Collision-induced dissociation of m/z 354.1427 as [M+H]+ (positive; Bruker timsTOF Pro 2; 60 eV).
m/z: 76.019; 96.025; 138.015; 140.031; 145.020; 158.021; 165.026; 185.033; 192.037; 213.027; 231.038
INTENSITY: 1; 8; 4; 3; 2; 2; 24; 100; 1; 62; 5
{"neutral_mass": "353.1351", "precursor_ion": "C17H19F3N3O2+", "fragments": "213.027 C9H4F3N2O+, 185.033 C8H4F3N2+, 165.026 C8H3F2N2+", "formula": "C17H18F3N3O2", "rdbe": "9", "groups": "amide, pyridine, pyrrolidine, imidazole, trifluoromethyl", "smiles": "c1(C(=O)N2CC(C)(C)C3COCC32)cccn2cc(C(F)(F)F)nc12"}
